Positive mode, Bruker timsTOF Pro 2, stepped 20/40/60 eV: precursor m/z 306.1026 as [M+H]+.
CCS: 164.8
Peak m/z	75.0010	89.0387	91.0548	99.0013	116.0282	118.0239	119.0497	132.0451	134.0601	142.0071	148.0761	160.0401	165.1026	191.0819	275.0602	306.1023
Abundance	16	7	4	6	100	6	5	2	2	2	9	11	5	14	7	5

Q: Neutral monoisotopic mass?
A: 305.0946
Q: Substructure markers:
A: 91.0548 = benzyl/tropylium
Q: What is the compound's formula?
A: C13H15N5O2S
Q: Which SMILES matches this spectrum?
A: CNC(=O)c1cccc(CNC(=O)Nc2nnc(C)s2)c1
